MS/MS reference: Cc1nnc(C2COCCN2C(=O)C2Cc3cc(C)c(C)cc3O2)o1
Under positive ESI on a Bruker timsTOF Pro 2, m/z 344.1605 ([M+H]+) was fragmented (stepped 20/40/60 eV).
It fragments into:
big peaks: 86.060, 119.086, 147.081
mid-size peaks: 85.040, 91.055, 170.093, 260.128, 344.160
small peaks: 103.055, 104.063, 117.070
Ion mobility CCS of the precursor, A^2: 177.8
